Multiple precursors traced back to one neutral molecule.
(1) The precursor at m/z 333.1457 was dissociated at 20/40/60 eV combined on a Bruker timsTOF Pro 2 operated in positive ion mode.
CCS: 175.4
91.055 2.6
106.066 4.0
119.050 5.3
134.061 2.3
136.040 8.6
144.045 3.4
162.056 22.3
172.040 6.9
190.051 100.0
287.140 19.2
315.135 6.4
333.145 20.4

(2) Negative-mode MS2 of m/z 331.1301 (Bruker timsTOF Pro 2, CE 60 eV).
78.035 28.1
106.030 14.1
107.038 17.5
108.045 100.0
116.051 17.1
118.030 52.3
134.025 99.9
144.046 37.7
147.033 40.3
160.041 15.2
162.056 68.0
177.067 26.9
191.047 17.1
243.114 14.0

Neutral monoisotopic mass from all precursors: 332.1384 from 333.1457 as [M+H]+; 332.1374 from 331.1301 as [M-H]-.
Q: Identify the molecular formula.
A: C17H20N2O5
Q: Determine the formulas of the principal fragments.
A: from the [M+H]+ precursor, 287.140 C16H19N2O3+; 190.051 C10H8NO3+; 172.040 C10H6NO2+; 162.056 C9H8NO2+; 136.040 C7H6NO2+
Q: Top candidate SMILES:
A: C1N(C(=O)c2cccc3c2OC(C)C(=O)N3)CCCC1(C)C(=O)O
